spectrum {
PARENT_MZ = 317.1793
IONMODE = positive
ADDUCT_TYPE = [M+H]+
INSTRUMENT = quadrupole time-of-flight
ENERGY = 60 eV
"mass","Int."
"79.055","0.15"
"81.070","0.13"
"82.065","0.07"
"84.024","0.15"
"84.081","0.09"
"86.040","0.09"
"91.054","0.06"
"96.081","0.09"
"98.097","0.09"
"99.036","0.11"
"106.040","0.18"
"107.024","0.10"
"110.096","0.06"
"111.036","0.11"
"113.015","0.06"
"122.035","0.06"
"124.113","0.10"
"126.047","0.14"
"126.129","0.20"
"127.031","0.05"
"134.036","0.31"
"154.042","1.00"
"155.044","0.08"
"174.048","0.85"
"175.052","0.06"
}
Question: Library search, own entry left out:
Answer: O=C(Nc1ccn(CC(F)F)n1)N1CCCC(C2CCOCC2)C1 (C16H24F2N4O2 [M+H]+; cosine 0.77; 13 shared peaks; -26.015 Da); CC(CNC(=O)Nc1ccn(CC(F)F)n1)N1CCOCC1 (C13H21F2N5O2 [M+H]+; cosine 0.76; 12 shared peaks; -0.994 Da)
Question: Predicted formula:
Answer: C14H22F2N4O2
Question: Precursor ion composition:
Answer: C14H23F2N4O2+
Question: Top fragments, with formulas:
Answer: 174.048 C6H6F2N3O+; 154.042 C6H5FN3O+; 126.129 C8H16N+
Question: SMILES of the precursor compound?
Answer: CC1(C)CC(O)CCN(C(=O)Nc2ccn(CC(F)F)n2)C1
